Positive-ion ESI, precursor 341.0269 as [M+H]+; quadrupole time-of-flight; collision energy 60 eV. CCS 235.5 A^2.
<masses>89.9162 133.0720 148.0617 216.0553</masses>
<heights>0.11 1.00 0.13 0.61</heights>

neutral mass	340.0188
formula	C13H12N2O5S2
precursor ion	C13H13N2O5S2+
name	2-[3-(thiophene-3-amido)benzenesulfonamido]acetic acid
smiles	O=C(O)CNS(=O)(=O)c1cccc(NC(=O)c2ccsc2)c1
